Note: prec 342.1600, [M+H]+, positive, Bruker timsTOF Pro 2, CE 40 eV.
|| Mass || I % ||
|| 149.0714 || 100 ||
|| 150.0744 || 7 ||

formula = C14H23N5O3S
smiles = N1(C(=O)c2cc3n(n2)CCCC3)CCN(S(=O)(=O)N(C)C)CC1
